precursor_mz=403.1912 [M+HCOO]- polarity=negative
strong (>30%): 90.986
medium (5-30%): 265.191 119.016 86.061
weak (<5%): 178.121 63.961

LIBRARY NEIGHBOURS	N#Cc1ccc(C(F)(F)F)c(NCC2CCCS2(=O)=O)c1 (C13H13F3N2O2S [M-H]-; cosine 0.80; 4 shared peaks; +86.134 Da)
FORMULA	C17H30N2O4S
PRECURSOR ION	C18H31N2O6S-
SMILES	CCCC(=O)NCC1CCC(CNC(=O)C2CCCS2(=O)=O)CC1
INSTRUMENT	Bruker timsTOF Pro 2
COLLISION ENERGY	60 eV
CCS	200.7
